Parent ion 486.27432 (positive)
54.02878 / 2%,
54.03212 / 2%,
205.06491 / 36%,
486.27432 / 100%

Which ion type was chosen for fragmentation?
[M+H]+
Enter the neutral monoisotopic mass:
485.2678
Formula:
C30H35N3O3
Predicted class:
Benzenoids > Anthracenes > Anthracenecarboxylic acids and derivatives
Give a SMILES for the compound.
O=C(c1c2ccccc2cc2ccccc12)N1CCC(N2CCCC(C(=O)N3CCOCC3)C2)CC1
MS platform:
Orbitrap ID-X
Which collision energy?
NCE 20%
